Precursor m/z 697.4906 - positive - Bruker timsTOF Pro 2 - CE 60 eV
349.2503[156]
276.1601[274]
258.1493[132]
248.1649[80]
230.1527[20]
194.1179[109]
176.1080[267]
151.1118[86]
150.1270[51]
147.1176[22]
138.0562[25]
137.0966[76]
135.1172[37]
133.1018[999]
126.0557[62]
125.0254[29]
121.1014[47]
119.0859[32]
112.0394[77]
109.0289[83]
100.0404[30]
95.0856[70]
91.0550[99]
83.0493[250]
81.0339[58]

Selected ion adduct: [2M+H]+. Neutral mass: 348.2413. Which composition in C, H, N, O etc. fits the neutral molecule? C20H32N2O3. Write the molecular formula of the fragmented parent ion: C40H65N4O6+. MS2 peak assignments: 276.1601 C16H22NO3+, 176.1080 C11H14NO+, 133.1018 C10H13+. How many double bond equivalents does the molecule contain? 6. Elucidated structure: CCN(CC)Cc1ccc(C(=O)NCC2CCC3(CCCCC3)O2)o1.
